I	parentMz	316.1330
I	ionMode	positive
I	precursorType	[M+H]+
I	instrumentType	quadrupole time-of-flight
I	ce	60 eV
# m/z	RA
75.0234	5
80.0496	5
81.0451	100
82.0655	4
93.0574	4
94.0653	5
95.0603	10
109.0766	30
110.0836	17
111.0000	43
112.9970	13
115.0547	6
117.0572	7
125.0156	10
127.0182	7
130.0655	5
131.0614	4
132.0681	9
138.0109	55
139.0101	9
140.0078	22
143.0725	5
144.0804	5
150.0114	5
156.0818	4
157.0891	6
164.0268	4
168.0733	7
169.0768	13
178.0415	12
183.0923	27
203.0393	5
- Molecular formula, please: C16H18ClN5
- SMILES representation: CC(C)c1c(NCc2cn[nH]c2)cnn1-c1ccccc1Cl
